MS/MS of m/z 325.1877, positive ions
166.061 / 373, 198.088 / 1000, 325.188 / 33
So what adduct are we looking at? [M+H]+
Give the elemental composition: C15H24N4O4
Enter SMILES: COC(=O)c1c(NC(=O)NCCCC(C)C)nc2n1CCOC2
Instrument: Orbitrap ID-X
Collision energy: NCE 20%
